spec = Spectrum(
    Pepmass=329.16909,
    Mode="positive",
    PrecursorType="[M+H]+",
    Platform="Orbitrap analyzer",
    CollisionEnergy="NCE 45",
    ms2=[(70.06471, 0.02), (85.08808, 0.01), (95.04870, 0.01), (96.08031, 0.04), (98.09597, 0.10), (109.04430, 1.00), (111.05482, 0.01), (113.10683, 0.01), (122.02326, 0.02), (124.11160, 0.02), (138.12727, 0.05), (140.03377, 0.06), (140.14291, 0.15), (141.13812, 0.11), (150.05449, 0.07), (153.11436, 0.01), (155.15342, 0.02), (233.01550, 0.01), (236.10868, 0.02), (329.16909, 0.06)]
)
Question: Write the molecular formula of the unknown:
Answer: C16H25FN2O2S
Question: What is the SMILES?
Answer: CC(C)N1CCC(CNS(=O)(=O)Cc2ccc(F)cc2)CC1
